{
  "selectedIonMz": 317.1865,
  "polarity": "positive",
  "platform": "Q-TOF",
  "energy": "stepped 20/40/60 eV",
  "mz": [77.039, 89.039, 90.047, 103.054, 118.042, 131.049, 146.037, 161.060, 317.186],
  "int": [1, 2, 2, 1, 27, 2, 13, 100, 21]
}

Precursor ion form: [M+H]+
Give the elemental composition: C18H24N2O3
Identify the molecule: 1-[(5-methoxy-1-benzofuran-2-yl)methyl]-N,N-dimethylpiperidine-3-carboxamide
Compound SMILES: COc1ccc2oc(CN3CCCC(C(=O)N(C)C)C3)cc2c1
